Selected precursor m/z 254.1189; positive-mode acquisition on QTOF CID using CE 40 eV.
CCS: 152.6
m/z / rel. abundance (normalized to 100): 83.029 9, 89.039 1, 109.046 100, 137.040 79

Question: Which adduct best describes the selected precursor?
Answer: [M+H]+
Question: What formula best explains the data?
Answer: C13H16FNO3
Question: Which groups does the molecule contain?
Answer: carboxylic acid, amide, benzene ring, aryl fluoride
Question: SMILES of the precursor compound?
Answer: Cc1ccc(F)cc1C(=O)N(CC)CCC(=O)O
